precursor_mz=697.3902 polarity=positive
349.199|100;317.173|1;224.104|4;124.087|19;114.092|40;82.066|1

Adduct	[2M+H]+
Formula	C16H24N6O3
Fragments	349.199 C16H25N6O3+; 224.104 C10H14N3O3+; 124.087 C6H10N3+; 114.092 C6H12NO+
Smiles	C1C(OC)CCN1Cc1nc(C(=O)NCc2nn(CC)nc2C)co1
Instrument	Bruker timsTOF Pro 2
Collision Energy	stepped 20/40/60 eV
Ccs	248.6
